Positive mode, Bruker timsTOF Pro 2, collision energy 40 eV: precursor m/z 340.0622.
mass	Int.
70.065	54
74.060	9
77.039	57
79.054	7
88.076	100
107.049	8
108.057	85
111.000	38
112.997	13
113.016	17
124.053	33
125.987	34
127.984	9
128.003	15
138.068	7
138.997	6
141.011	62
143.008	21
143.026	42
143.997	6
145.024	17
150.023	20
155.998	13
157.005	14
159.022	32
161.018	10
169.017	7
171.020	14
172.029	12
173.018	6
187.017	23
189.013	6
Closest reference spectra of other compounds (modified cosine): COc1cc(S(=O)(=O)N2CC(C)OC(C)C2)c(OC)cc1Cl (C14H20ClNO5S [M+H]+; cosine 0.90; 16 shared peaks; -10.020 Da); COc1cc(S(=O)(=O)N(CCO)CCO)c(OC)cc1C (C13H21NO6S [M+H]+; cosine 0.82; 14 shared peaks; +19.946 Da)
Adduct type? [M+H]+
What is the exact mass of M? 339.0543
Which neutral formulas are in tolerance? C12H18ClNO6S (+1.7 ppm), C8H17ClF2N3O5P (-3.9 ppm), C9H15FN5O4PS (-5.1 ppm), C10H21Cl2FNO4P (-5.9 ppm); 104 CHNOPSFCl formulas within 10 ppm
What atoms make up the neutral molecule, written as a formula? C12H18ClNO6S
SMILES: S(=O)(=O)(c1cc(OC)c(Cl)cc1OC)N(CCO)CCO
